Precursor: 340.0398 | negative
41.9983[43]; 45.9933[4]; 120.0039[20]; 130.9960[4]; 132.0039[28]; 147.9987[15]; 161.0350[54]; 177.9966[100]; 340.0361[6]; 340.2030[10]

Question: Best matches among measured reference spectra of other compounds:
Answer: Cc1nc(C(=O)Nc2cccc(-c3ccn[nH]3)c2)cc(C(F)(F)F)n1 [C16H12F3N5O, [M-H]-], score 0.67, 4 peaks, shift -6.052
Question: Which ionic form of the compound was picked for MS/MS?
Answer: [M-H]-
Question: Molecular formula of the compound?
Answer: C16H11N3O4S
Question: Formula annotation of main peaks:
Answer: 177.9966 C8H4NO2S-, 161.0350 C8H5N2O2-, 41.9983 CNO-
Question: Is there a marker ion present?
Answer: 41.9983 = cyanate
Question: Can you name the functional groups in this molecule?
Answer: amide; nitro; benzene ring; thiophene
Question: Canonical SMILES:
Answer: NC(=O)c1ccc(NC(=O)c2cc3cc([N+](=O)[O-])ccc3s2)cc1
Question: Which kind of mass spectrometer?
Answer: Orbitrap ID-X, MSn scans merged into one pseudo-MS2
Question: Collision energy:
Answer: stepped or merged NCE 20/30/40/60
